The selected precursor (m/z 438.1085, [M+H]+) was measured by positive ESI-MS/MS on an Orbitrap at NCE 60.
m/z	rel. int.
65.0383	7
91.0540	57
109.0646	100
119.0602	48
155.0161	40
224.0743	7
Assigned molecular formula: C20H18F3N3O3S. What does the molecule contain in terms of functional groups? sulfonamide; benzene ring; pyrrolidine; trifluoromethyl. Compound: 5-[1-(3-METHYLBENZENESULFONYL)PYRROLIDIN-2-YL]-3-[3-(TRIFLUOROMETHYL)PHENYL]-1,2,4-OXADIAZOLE. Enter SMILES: c1(C2CCCN2S(=O)(=O)c2cccc(C)c2)nc(-c2cccc(C(F)(F)F)c2)no1.
